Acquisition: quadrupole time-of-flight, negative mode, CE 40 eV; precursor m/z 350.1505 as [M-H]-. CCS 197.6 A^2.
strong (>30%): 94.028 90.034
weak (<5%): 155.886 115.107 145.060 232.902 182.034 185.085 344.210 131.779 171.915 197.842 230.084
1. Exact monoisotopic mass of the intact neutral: 351.1583
2. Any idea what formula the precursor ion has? C20H20N3O3-
3. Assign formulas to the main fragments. 94.028 C5H4NO-; 90.034 C6H4N-
4. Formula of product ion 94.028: C5H4NO-
5. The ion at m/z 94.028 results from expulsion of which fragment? C15H16N2O2
6. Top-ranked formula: C20H21N3O3
7. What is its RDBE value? 12
8. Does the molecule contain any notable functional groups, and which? amide, methoxy, nitrile, benzene ring, pyridine, pyrrolidine
9. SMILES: COC1CC(COc2cccnc2)N(C(=O)Cc2ccc(C#N)cc2)C1
